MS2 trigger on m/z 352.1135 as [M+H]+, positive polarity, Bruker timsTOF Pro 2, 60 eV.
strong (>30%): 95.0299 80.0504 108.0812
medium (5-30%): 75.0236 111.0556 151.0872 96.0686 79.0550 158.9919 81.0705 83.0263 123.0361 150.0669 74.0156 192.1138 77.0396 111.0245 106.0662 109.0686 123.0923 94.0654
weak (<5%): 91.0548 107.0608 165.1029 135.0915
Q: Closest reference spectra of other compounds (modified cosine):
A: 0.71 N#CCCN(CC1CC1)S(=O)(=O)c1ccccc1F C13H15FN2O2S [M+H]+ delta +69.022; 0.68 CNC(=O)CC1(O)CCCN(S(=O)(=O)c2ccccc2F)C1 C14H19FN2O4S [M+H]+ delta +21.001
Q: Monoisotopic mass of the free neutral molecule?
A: 351.1053
Q: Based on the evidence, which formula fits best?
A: C16H18FN3O3S
Q: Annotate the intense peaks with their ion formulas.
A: 158.9919 C6H4FO2S+, 111.0556 C5H7N2O+, 108.0812 C7H10N+, 96.0686 C5H8N2+, 95.0299 C6H4F+
Q: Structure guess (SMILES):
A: Cc1noc(C23CCCC2CN(S(=O)(=O)c2ccccc2F)C3)n1
Q: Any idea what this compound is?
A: 5-[(3aR,6aR)-2-(2-fluorobenzenesulfonyl)-octahydrocyclopenta[c]pyrrol-3a-yl]-3-methyl-1,2,4-oxadiazole
